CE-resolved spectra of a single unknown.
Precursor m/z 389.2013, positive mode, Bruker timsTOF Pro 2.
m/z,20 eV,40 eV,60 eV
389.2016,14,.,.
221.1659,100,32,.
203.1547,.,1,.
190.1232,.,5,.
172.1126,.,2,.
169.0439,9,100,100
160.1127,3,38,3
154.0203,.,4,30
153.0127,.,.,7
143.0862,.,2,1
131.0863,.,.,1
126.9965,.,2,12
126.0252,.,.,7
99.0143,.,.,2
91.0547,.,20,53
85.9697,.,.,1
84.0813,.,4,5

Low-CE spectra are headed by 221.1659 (C13H21N2O+); high-CE spectra are headed by 169.0439 (C7H9N2OS+).
{"adduct": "[M+H]+", "formula": "C20H28N4O2S", "smiles": "CC(C)c1cnc(NC(=O)N(C)CC2(O)CCN(Cc3ccccc3)C2)s1", "name": "1-[(1-benzyl-3-hydroxypyrrolidin-3-yl)methyl]-1-methyl-3-[5-(propan-2-yl)-1,3-thiazol-2-yl]urea"}
